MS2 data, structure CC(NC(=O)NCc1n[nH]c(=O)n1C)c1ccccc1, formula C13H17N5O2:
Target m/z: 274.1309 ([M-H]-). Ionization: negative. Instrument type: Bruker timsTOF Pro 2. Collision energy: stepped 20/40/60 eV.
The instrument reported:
98.0363 33 C3H4N3O-
111.0432 4
118.0648 2 C8H8N-
127.0621 100 C4H7N4O-
146.0608 10 C9H8NO-
163.0873 48 C9H11N2O-
175.0878 10 C10H11N2O-
274.1309 18 C13H16N5O2-
CCS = 166.9
